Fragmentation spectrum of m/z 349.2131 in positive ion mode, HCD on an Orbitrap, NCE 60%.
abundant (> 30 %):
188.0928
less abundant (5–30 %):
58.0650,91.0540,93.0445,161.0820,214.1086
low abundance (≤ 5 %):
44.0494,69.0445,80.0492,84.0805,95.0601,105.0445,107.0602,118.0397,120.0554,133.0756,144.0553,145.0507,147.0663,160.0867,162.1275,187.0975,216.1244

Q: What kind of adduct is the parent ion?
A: [M+H]+
Q: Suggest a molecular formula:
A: C20H24N6
Q: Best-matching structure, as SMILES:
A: c1ccc(CCCN2CCN(c3cc(-n4cccn4)ncn3)CC2)cc1
